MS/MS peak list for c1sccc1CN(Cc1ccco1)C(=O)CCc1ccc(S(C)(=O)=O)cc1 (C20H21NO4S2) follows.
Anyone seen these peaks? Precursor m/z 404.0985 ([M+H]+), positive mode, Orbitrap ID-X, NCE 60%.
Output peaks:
126.0367 3
115.0538 2
97.0102 77
81.0331 100
53.0383 13
